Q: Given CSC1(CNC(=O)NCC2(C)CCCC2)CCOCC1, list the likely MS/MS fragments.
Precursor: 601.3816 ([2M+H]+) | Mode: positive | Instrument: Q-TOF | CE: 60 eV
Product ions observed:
Intense, above 30% of base peak: m/z 97.065 [C6H9O+] 114.092 [C6H12NO+] 145.069 [C7H13OS+]
Moderate, 5-30%: m/z 96.081 [C6H10N+] 157.134 [C8H17N2O+] 223.182 [C13H23N2O+]
Faint, below 5%: m/z 67.055 [C5H7+] 79.056 [C6H7+] 84.081 [C5H10N+] 114.130 115.059 [C6H11S+]
Collision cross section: 258.2
